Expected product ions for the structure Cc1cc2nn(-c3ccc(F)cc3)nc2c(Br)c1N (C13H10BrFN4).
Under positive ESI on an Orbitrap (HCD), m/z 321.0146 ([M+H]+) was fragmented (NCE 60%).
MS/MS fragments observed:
>30% at m/z 109.0318, 110.0396, 213.0820, 242.0959.
5-30% at m/z 83.0289, 186.0713, 199.0663, 241.0882.
